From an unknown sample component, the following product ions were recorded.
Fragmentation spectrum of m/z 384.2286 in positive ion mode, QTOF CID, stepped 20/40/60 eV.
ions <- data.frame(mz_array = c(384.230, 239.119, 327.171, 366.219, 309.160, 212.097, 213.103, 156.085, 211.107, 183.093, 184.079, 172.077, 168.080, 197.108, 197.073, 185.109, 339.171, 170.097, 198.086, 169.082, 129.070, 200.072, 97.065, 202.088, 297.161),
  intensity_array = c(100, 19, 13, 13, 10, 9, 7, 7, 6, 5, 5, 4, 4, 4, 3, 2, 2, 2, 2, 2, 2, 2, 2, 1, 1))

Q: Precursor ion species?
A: [M+H]+
Q: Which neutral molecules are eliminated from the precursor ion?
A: H2O (water) to 366.219
Q: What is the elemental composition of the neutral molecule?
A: C22H29N3O3
Q: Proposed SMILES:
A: CCN1CCc2nc3ccccc3c(C(=O)N(C)CC3(O)CCOCC3)c2C1
